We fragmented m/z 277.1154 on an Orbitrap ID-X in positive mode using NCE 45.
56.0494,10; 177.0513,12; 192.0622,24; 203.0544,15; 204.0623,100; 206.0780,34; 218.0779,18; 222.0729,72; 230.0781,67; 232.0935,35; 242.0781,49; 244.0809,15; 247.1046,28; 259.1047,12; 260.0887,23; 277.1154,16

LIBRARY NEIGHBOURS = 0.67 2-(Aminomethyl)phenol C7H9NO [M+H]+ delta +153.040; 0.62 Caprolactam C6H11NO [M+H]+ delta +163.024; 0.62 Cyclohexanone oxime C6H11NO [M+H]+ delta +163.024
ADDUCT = [M+H]+
FORMULA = C15H14F2N2O
PRECURSOR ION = C15H15F2N2O+
FRAGMENTS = 247.1046 C14H13F2N2+, 242.0781 C15H10F2N+, 232.0935 C14H12F2N+, 230.0781 C14H10F2N+, 222.0729 C12H10F2NO+, 206.0780 C12H10F2N+, 204.0623 C12H8F2N+, 192.0622 C11H8F2N+
SMILES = Fc1cc(F)cc(-c2cncc(C3OCCC3N)c2)c1
